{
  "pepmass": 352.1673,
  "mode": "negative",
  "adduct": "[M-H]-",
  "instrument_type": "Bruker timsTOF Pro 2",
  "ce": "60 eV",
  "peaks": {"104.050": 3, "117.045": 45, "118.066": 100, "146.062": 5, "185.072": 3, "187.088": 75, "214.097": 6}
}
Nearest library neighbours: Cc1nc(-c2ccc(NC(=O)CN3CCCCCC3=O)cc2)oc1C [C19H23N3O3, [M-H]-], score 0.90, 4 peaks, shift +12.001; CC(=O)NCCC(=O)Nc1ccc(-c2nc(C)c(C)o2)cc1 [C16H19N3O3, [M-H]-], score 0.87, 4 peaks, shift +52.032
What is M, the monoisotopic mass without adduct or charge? 353.1739
Proposed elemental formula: C20H23N3O3
Q: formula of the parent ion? C20H22N3O3-
Candidate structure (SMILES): Cc1nc(-c2ccc(NC(=O)C3CCCN3C(=O)C3CC3)cc2)oc1C
